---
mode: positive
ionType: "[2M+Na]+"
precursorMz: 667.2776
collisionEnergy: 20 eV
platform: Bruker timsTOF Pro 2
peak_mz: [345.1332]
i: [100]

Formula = C18H18N4O2
